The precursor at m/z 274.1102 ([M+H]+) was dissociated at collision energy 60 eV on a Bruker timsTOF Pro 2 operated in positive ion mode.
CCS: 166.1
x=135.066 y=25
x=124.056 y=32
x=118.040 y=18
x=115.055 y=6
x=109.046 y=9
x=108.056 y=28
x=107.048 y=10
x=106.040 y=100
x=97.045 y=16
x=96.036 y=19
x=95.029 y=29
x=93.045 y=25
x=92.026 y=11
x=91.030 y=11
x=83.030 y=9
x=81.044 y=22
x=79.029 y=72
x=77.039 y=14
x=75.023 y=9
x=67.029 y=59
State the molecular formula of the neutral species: C13H12FN5O. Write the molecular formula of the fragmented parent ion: C13H13FN5O+. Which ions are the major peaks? 135.066 C6H7N4+; 124.056 C7H7FN+; 118.040 C6H4N3+; 106.040 C5H4N3+; 96.036 C6H5F+; 95.029 C6H4F+; 81.044 C4H5N2+; 79.029 C4H3N2+. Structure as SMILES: Cc1nn(CC(=O)Nc2ccc(F)cc2)c(N)c1C#N.
